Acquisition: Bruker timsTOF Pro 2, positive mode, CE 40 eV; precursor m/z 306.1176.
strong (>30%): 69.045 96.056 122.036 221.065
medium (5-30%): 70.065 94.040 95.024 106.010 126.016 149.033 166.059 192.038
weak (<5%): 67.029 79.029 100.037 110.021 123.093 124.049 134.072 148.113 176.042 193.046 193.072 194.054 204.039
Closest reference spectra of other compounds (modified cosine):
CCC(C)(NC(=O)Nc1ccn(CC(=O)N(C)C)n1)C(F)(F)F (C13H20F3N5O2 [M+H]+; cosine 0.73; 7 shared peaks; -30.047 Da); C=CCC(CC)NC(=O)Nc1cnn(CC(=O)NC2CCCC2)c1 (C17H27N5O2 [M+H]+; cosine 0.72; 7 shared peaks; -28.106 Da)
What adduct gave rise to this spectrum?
[M+H]+
Which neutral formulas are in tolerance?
C11H14F3N5O2 (+1.2 ppm), C8H16ClN9O2 (-4.0 ppm), C8H21ClFN5O2S (+4.8 ppm); 36 CHNOPSFCl formulas within 10 ppm
Assigned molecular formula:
C11H14F3N5O2
Which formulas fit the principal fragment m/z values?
221.065 C7H8F3N4O+, 106.010 C3H2F2NO+, 96.056 C4H6N3+, 94.040 C4H4N3+, 69.045 C3H5N2+
In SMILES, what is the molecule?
O=C(Cn1cc(NC(=O)NCC(F)(F)F)cn1)NC1CC1
